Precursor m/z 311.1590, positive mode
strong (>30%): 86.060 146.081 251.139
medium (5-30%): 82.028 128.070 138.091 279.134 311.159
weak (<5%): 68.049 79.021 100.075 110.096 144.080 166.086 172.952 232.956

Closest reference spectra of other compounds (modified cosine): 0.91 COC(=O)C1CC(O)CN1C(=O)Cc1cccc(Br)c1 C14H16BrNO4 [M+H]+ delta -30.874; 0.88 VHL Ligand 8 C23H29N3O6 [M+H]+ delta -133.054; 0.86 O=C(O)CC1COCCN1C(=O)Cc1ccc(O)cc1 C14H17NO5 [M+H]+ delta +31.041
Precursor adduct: [M+H]+
What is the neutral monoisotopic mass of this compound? 310.1529
Which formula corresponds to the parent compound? C15H22N2O5
Q: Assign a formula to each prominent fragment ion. 279.134 C14H19N2O4+; 251.139 C13H19N2O3+; 146.081 C6H12NO3+; 138.091 C8H12NO+; 86.060 C4H8NO+
How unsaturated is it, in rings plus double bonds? 6
Substructure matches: ester, amide, alcohol, methoxy, pyrrolidine
Can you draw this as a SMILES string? C(=O)(OC)C1CC(O)CN1C(=O)C(c1cc(C)no1)C(C)C
MS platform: Orbitrap ID-X
Energy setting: 20% (normalized)
